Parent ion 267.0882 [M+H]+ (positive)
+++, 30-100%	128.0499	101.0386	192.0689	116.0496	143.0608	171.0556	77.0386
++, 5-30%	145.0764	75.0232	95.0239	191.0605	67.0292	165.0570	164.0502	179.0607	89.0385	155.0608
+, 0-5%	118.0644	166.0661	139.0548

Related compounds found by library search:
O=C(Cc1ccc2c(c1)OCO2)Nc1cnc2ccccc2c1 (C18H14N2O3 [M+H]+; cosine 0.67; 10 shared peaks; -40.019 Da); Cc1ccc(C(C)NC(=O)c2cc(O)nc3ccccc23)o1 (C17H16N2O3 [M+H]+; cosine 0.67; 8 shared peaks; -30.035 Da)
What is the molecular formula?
C14H10N4O2
Give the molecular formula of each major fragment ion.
171.0556 C10H7N2O+, 143.0608 C9H7N2+, 128.0499 C9H6N+
Any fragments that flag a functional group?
77.0386 = phenyl
Which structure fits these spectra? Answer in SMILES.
c12ncccc1cccc2NC(=O)c1ccc(=O)[nH]n1
Known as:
6-oxo-N-(quinolin-8-yl)-1,6-dihydropyridazine-3-carboxamide
Instrument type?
Bruker timsTOF Pro 2
Energy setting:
60 eV
CCS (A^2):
156.6
